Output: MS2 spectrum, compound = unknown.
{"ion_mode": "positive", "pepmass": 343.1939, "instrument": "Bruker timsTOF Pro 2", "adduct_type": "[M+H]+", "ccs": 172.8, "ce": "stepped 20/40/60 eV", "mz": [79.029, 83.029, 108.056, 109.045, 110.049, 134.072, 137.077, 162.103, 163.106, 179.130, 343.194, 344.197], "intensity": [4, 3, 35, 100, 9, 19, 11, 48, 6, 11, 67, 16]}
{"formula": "C19H23FN4O", "smiles": "CC(Cc1ccccc1F)C(=O)NC1CCN(c2ncccn2)CC1"}
